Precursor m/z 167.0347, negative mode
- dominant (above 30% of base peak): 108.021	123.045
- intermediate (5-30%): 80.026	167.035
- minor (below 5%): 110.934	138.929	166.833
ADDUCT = [M-H]-
CANDIDATE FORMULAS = C6H10F2OS (-0.4 ppm), C8H8O4 (-1.7 ppm)
FORMULA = C8H8O4
NP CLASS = Shikimates and Phenylpropanoids > Phenolic acids (C6-C1)
NAME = 2-Hydroxy-6-methoxybenzoic acid
SMILES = COc1cccc(O)c1C(=O)O
INSTRUMENT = Orbitrap ID-X
COLLISION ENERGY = stepped or merged NCE 15/20/60
